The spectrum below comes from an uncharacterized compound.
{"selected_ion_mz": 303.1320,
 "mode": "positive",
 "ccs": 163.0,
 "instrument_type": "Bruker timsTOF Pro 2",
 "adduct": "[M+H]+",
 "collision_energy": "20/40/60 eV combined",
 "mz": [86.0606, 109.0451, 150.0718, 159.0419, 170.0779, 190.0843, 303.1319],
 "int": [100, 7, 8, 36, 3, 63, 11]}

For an [M+H]+ ion, the uncharged species has mass 303.1320 - 1.0073 = 302.1247 Da.
Searched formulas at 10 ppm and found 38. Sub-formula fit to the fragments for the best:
C9H23FN4O2S2 +0.3 ppm, 93%
C14H17F3N2O2 +1.7 ppm, 100%
C12H14N8O2 +2.5 ppm, 97%
C10H24FN2O3PS +5.9 ppm, 93%
C14H17F3N2O2 explains m/z 109.0451 as C7H6F+, a fragment for which C12H14N8O2 has no subformula.
Top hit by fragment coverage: C14H17F3N2O2 [+1.7 ppm, RDBE 6]
Key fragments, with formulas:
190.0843 C9H11F3N+, loss of C5H7NO2
170.0779 C9H10F2N+, loss of C5H8FNO2
159.0419 C8H6F3+, loss of C6H12N2O2
150.0718 C9H9FN+, loss of C5H9F2NO2
109.0451 C7H6F+, loss of C7H12F2N2O2
86.0606 C4H8NO+, loss of C10H10F3NO
Fragment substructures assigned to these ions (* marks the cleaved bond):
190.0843 *N(C)Cc1ccccc1C(F)(F)F
159.0419 *Cc1ccccc1C(F)(F)F
86.0606 *C1COCCN1
The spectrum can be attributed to N-methyl-N-{[2-(trifluoromethyl)phenyl]methyl}morpholine-3-carboxamide, C14H17F3N2O2, CN(Cc1ccccc1C(F)(F)F)C(=O)C1COCCN1.
The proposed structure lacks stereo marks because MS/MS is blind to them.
